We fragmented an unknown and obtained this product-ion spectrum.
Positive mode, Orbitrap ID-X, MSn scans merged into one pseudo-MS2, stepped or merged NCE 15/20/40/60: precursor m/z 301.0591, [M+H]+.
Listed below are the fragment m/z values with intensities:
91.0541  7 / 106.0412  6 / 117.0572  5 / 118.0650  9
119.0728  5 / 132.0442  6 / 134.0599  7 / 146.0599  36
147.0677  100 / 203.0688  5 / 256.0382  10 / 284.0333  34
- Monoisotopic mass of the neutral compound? 300.0528
- Formula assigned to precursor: C10H13N4O5S+
- Top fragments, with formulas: 284.0333 C10H10N3O5S+, 147.0677 C9H9NO+, 146.0599 C9H8NO+
- Deduce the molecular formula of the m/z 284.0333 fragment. C10H10N3O5S+
- What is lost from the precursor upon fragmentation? H3N (ammonia) to 284.0333
- Notable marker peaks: 91.0541 = benzyl/tropylium
- Proposed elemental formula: C10H12N4O5S
- Double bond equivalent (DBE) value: 7
- Molecule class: Indoles and derivatives
- Functional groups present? phenol; aniline nitrogen; sulfonic acid; urea; benzene ring
- Record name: Carbazochrome sulfonic acid
- Resolved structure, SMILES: CN1c2cc(O)c(N=NC(N)=O)cc2CC1S(=O)(=O)O
